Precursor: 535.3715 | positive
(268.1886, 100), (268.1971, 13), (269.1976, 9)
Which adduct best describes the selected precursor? [2M+H]+. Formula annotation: C15H25NO3. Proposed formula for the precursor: C30H51N2O6+. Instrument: Bruker timsTOF Pro 2. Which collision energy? 20 eV.
